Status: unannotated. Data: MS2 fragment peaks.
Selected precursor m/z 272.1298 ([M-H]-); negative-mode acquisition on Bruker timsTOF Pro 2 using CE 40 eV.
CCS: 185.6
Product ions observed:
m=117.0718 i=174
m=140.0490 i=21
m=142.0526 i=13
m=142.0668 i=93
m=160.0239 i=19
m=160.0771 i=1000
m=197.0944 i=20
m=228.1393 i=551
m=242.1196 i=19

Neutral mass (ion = [M-H]-): 272.1298 + 1.0073 = 273.1371 Da.
Candidates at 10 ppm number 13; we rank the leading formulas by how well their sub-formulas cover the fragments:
C7H21FN5O3P +1.7 ppm, 98%
C16H19NO3 +2.1 ppm, 98%
C9H16FN7O2 +7.8 ppm, 98%
Tie-break: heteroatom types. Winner C16H19NO3 (+2.1 ppm, RDBE 8); runner-up C9H16FN7O2 needs more element kinds.
Key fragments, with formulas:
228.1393 C15H18NO-, loss of carbon dioxide (CO2)
160.0771 C10H10NO-, loss of C6H8O2
142.0668 C10H8N-, loss of C6H10O3
117.0718 C9H9-, loss of C7H9NO3
Observed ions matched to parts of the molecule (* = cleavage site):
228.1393 *C1(C)CCN(C(=O)c2ccc3c(c2)CCC3)C1
160.0771 *N(*)C(=O)c1ccc2c(c1)CCC2
117.0718 *c1ccc2c(c1)CCC2
Match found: C16H19NO3 / CC1(C(=O)O)CCN(C(=O)c2ccc3c(c2)CCC3)C1
